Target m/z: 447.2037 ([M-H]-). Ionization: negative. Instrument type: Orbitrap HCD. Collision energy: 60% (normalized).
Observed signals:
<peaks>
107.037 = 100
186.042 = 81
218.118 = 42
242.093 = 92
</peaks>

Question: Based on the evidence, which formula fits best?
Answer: C25H28N4O4
Question: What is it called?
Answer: 1-[1-(4-METHOXYPHENYL)-6-OXO-1,6-DIHYDROPYRIDAZIN-3-YL]-N-[(3-METHOXYPHENYL)METHYL]PIPERIDINE-3-CARBOXAMIDE
Question: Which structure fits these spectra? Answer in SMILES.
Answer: COc1ccc(-n2nc(N3CCCC(C(=O)NCc4cccc(OC)c4)C3)ccc2=O)cc1
